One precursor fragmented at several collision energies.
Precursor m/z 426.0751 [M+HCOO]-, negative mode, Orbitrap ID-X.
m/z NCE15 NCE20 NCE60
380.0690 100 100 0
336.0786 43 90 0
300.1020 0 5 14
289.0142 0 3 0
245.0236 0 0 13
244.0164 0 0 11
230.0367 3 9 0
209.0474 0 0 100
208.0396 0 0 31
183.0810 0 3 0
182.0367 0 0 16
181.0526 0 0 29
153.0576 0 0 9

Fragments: 380.0690 C21H15ClNO4-; 336.0786 C20H15ClNO2-; 300.1020 C20H14NO2-; 244.0164 C13H7ClNO2-; 208.0396 C13H6NO2-
Formula: C21H16ClNO4
Smiles: O=C(Nc1ccc(Cl)c(C(=O)O)c1)c1ccc(OCc2ccccc2)cc1
